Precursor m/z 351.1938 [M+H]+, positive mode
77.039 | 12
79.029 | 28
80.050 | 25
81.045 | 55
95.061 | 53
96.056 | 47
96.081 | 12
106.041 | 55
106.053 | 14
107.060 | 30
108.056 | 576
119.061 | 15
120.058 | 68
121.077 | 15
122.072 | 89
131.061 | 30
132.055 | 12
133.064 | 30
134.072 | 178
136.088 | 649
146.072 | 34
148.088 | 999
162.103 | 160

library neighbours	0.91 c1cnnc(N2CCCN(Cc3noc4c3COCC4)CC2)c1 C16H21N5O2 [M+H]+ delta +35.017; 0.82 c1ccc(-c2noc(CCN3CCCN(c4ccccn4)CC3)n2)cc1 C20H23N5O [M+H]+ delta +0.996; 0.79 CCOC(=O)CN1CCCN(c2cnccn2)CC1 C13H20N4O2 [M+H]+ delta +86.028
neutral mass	350.1855
formula	C19H22N6O
fragments	148.088 C8H10N3+, 136.088 C7H10N3+, 108.056 C5H6N3+
groups	tertiary amine, benzene ring
smiles	c1ccc(-c2noc(CCN3CCCN(c4cccnn4)CC3)n2)cc1
instrument	Bruker timsTOF Pro 2
collision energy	60 eV
ccs	255.8
